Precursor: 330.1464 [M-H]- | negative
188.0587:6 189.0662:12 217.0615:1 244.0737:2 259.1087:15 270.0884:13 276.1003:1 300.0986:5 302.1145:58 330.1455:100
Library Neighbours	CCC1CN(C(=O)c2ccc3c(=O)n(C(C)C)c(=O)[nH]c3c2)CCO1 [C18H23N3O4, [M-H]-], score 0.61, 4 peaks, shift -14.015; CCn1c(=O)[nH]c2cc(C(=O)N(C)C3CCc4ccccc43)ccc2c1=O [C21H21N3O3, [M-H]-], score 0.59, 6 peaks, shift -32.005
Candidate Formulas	C17H21N3O4 (+1.4 ppm), C10H18F5N7 (-2.1 ppm), C20H20F3N (-3.3 ppm), C13H25F3NO3P (+3.8 ppm); 43 CHNOPSFCl formulas within 10 ppm
Formula	C17H21N3O4
Fragments	302.1145 C15H16N3O4-, 300.0986 C15H14N3O4-, 270.0884 C14H12N3O3-, 259.1087 C14H15N2O3-, 189.0662 C10H9N2O2-, 188.0587 C10H8N2O2-
Neutral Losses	C2H4 (ethylene) to 302.1145
Rdbe	9
Smiles	CCC1COCCN1C(=O)c1ccc2c(=O)n(CC)c(=O)[nH]c2c1
Instrument	Bruker timsTOF Pro 2
Collision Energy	40 eV
Ccs	183.4
